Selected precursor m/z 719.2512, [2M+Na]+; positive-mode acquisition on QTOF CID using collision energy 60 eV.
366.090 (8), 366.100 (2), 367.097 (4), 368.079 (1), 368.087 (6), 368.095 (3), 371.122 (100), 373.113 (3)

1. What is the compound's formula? C18H21FN2O2S
